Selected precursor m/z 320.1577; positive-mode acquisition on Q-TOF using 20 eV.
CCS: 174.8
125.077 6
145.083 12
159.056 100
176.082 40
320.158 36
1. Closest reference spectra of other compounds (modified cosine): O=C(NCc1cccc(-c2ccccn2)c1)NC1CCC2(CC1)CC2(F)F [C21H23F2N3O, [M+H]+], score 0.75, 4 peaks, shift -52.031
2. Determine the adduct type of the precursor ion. [M+H-CH3OH]+
3. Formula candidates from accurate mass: C21H25N3S (-0.8 ppm), C18H23F2N3O2 (+2.3 ppm), C18H26FN3OS (-4.1 ppm), C11H26N7O4P (-5.0 ppm); 42 CHNOPSFCl formulas within 10 ppm
4. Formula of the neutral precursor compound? C18H23F2N3O2
5. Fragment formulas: 176.082 C9H10N3O+; 159.056 C9H7N2O+; 145.083 C8H11F2+
6. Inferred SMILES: COC1(CNC(=O)c2nn(C)c3ccccc23)CCC(C(F)F)CC1
